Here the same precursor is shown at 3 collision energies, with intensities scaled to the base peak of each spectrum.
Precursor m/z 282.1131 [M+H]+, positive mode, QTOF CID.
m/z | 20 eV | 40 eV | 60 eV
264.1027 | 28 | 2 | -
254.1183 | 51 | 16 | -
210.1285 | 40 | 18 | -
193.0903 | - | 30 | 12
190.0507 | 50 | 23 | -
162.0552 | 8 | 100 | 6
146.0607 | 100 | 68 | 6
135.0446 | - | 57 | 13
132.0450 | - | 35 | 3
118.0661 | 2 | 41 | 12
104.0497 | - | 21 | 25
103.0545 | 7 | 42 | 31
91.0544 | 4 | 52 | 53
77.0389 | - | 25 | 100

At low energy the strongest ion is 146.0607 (C9H8NO+), but at high energy 77.0389 (C6H5+) outgrows it.
- Which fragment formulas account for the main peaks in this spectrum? 264.1027 C17H14NO2+; 254.1183 C16H16NO2+; 210.1285 C15H16N+; 193.0903 C14H11N+; 190.0507 C10H8NO3+; 162.0552 C9H8NO2+; 146.0607 C9H8NO+; 135.0446 C8H7O2+
- Formula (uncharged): C17H15NO3
- Please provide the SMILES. Cc1ccc(NC(=O)C2Cc3ccccc32)cc1C(=O)O
- Proper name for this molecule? 5-{bicyclo[4.2.0]octa-1,3,5-triene-7-amido}-2-methylbenzoic acid
